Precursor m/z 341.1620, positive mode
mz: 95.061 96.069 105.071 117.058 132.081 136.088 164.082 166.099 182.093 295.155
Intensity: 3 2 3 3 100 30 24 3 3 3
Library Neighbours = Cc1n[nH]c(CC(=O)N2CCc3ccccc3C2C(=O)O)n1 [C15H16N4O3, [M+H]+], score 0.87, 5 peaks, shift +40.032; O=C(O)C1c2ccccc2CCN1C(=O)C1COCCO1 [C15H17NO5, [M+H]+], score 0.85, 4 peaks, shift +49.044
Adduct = [M+H]+
Formula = C18H20N4O3
Smiles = Cn1nc(C2CC2)nc1CC(=O)N1CCc2ccccc2C1C(=O)O
Instrument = Bruker timsTOF Pro 2
Collision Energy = 40 eV
Ccs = 182.8
